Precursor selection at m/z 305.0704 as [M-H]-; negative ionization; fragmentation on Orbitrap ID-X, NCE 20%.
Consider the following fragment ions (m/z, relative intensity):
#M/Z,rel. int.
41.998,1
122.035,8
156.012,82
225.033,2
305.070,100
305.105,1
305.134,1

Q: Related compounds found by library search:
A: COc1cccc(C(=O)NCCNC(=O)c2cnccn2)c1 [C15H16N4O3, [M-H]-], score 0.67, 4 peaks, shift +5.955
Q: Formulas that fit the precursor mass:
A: C13H14N4O3S (-3.2 ppm), C12H22Cl2F2S (-3.5 ppm), C11H8F2N8O (-4.0 ppm); 32 CHNOPSFCl formulas within 5 ppm
Q: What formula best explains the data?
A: C13H14N4O3S
Q: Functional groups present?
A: amide; sulfonamide; benzene ring
Q: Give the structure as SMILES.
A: O=C(NCCNS(=O)(=O)c1ccccc1)c1cnccn1
